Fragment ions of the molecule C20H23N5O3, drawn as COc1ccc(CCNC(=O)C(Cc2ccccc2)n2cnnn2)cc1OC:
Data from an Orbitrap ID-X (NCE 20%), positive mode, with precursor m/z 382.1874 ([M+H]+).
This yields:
strong (>30%): 165.091 [C10H13O2+]
medium (5-30%): 120.081 [C8H10N+] 145.076 150.068 [C9H10O2+] 180.102 [C10H14NO2+] 208.097 [C11H14NO3+] 284.165 [C18H22NO2+] 326.187
weak (<5%): 151.075 [C9H11O2+] 190.098 221.105 [C12H15NO3+] 267.138 [C18H19O2+] 312.160 [C19H22NO3+] 354.181
